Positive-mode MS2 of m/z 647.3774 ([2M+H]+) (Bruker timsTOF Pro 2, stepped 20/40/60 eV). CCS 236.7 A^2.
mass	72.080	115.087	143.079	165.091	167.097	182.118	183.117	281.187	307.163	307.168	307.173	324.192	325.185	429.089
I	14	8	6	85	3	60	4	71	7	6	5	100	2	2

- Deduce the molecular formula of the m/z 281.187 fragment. C15H25N2O3+
- Which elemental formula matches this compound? C16H25N3O4
- Unsaturation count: 6
- Compound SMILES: COc1ccc(CCNC(=O)C(NC(N)=O)C(C)C)cc1OC
